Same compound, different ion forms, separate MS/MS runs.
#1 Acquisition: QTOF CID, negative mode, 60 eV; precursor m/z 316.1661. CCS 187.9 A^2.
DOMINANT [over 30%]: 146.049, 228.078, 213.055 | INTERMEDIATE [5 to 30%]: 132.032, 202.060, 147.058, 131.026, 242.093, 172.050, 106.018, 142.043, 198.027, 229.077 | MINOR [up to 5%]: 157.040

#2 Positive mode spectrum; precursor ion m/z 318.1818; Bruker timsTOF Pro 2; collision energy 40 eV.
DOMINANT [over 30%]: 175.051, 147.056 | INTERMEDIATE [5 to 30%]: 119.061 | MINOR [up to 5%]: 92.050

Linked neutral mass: 317.1734 from 316.1661 as [M-H]-, 317.1745 from 318.1818 as [M+H]+
Give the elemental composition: C17H23N3O3
Which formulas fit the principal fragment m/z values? from the [M+H]+ precursor, 175.051 C9H7N2O2+, 147.056 C8H7N2O+, 119.061 C7H7N2+
Enter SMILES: CC(C)CC1COCCN1C(=O)c1ccc2c(c1)[nH]c(=O)n2C
